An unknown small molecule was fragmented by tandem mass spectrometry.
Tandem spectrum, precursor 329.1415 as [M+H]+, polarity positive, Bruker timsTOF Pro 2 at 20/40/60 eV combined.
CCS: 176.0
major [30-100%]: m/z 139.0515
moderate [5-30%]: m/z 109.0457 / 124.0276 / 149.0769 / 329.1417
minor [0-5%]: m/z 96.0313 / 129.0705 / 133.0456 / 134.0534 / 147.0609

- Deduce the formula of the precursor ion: C17H18FN4O2+
- What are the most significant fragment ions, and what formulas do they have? 149.0769 C10H10F+; 109.0457 C7H6F+
- What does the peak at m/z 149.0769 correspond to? C10H10F+
- Structurally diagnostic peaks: 109.0457 = fluorobenzyl
- Anyone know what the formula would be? C17H17FN4O2
- Structure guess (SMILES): COc1cc(-c2nc(C3(c4cc(F)ccc4C)CC3)no2)nn1C
- Any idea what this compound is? 3-[1-(5-fluoro-2-methylphenyl)cyclopropyl]-5-(5-methoxy-1-methyl-1H-pyrazol-3-yl)-1,2,4-oxadiazole
